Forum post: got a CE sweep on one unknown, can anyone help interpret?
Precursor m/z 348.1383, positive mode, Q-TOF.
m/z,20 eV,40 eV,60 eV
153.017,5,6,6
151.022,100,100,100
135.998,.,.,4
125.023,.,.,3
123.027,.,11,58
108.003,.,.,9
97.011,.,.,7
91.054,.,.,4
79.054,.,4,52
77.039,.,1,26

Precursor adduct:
[M+H]+
Elemental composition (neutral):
C17H21N3O3S
Predicted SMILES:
CSc1ccc(C(=O)N2CCOCC2c2noc(C(C)C)n2)cc1
